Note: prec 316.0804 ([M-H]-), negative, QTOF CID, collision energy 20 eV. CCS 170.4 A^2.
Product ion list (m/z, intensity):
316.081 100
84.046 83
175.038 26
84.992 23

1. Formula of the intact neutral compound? C14H14F3NO4
2. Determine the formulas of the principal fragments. 175.038 C8H6F3O-; 84.992 CF3O-; 84.046 C4H6NO-
3. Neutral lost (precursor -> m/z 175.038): C6H7NO3
4. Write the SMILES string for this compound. O=C(O)C1(C(=O)NCCc2ccccc2OC(F)(F)F)CC1
